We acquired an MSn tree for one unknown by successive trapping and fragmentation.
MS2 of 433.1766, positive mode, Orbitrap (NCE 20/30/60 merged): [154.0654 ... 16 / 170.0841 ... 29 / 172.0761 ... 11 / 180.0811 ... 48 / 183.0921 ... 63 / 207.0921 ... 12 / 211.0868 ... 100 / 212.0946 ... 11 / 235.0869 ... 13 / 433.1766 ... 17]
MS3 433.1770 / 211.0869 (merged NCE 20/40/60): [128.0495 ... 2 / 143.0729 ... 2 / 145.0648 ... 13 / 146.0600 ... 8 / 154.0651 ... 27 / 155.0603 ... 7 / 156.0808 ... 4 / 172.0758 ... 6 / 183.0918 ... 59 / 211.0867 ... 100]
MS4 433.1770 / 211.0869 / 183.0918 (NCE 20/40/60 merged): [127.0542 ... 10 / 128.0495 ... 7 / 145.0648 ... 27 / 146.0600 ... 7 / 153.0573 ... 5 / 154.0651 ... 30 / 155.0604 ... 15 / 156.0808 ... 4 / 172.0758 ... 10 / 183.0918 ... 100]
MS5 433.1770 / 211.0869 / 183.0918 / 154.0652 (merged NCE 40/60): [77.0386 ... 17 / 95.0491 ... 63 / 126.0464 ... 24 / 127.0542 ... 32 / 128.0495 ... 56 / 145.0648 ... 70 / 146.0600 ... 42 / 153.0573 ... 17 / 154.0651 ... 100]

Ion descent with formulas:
C26H21N6O+, minus C13H10N4 gives C13H11N2O+, minus CO gives C12H11N2+, minus CH3N gives C11H8N+
- Adduct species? [M+H]+
- Best-fit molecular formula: C26H20N6O
- Assigned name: IWP-O1
- Report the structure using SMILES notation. O=C(Cn1nnc(-c2ccncc2)c1-c1ccccc1)Nc1ccc(-c2ccccc2)cn1
